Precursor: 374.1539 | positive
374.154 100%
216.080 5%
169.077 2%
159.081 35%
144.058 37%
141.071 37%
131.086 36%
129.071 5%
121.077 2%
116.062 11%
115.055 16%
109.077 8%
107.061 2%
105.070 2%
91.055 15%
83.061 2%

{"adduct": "[M+H]+", "formula": "C19H23N3O3S", "diagnostic_ions": "91.055 = benzyl/tropylium", "smiles": "Cc1ccccc1C1CC1C(=O)N1CCS(=O)(=O)CC1c1cnn(C)c1", "instrument": "Bruker timsTOF Pro 2", "collision_energy": "stepped 20/40/60 eV", "ccs": "197.9"}
